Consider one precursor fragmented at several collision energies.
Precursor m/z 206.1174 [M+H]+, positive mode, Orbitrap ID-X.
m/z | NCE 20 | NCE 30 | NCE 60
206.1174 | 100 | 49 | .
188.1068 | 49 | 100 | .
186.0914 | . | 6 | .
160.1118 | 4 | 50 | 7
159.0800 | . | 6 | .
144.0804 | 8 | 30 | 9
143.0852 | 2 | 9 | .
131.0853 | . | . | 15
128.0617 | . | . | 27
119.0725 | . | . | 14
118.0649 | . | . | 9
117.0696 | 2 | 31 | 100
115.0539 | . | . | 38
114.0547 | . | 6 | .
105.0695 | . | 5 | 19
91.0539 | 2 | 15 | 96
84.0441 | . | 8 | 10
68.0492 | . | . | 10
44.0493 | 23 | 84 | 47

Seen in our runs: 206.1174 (C12H16NO2+) tops the low-energy scan, 117.0696 (C9H9+) tops the high-energy scan.
{"fragments": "188.1068 C12H14NO+, 160.1118 C11H14N+, 144.0804 C10H10N+, 131.0853 C10H11+, 128.0617 C10H8+, 119.0725 C8H9N+, 117.0696 C9H9+, 115.0539 C9H7+", "formula": "C12H15NO2", "smiles": "O=C(O)C1CNCC(c2ccccc2)C1"}
